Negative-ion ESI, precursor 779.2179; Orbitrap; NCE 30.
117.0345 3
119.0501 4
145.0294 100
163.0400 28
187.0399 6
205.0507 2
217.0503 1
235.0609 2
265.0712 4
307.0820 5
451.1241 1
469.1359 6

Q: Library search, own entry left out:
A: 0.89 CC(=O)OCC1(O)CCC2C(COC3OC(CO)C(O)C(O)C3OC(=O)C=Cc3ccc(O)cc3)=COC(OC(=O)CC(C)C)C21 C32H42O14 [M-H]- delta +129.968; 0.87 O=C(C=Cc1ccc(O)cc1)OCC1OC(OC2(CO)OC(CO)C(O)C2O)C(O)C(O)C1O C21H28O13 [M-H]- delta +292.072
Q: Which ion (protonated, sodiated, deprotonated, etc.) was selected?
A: [M-H]-
Q: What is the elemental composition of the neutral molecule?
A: C39H40O17
Q: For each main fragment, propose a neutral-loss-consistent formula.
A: 469.1359 C21H25O12-, 163.0400 C9H7O3-, 145.0294 C9H5O2-
Q: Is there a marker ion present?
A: 163.0400 = coumarate
Q: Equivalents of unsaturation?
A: 20
Q: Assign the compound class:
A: Cinnamic acids and derivatives / Hydroxycinnamic acids and derivatives
Q: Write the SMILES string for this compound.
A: O=C(C=Cc1ccc(O)cc1)OCC1OC(OC2(CO)OC(CO)C(OC(=O)C=Cc3ccc(O)cc3)C2O)C(OC(=O)C=Cc2ccc(O)cc2)C(O)C1O
Q: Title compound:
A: Myricadenin A
